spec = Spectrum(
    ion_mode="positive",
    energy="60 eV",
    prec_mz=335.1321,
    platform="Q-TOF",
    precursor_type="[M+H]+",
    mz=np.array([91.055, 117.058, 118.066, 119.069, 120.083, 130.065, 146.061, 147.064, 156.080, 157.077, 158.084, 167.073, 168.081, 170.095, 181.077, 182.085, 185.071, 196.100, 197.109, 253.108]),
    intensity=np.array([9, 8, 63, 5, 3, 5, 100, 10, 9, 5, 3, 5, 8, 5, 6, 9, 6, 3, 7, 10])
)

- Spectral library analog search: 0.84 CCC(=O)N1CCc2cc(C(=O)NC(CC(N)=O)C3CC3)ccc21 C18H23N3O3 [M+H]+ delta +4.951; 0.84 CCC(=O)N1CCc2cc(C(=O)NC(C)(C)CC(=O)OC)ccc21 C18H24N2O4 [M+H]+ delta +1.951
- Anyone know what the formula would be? C16H16F2N4O2
- Formula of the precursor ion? C16H17F2N4O2+
- Assign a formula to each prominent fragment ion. 253.108 C14H13N4O+, 185.071 C11H9N2O+, 130.065 C9H8N+
- Structure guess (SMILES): CC(=O)N1CCc2cc(C(=O)Nc3c(C(F)F)n[nH]c3C)ccc21
